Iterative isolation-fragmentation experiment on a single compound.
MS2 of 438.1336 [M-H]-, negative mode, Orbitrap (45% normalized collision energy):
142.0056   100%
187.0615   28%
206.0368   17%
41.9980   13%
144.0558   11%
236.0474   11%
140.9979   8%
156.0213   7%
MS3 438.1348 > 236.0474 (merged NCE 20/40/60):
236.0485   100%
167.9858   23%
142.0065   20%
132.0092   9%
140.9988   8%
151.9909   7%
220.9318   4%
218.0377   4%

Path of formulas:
C22H21ClN5O3- -(C9H15ClN2O)-> C13H6N3O2-
Question: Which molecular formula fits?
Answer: C22H22ClN5O3
Question: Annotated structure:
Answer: COc1ccc(Cl)cc1NC(=O)C1CCCN(C(=O)c2cc(-c3ccccn3)n[nH]2)C1
Question: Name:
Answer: N-(5-CHLORO-2-METHOXYPHENYL)-1-[5-(PYRIDIN-2-YL)-1H-PYRAZOLE-3-CARBONYL]PIPERIDINE-3-CARBOXAMIDE
